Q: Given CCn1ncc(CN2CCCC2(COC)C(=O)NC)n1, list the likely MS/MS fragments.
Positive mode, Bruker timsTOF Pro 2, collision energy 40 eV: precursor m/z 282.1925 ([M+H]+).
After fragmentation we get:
82.041 | 192 C3H4N3+; 98.061 | 164 C5H8NO+; 110.072 | 999 C5H8N3+; 113.084 | 171; 122.072 | 29 C6H8N3+; 150.103 | 34 C8H12N3+; 191.130 | 76 C10H15N4+; 223.156 | 126 C11H19N4O+
CCS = 166.1
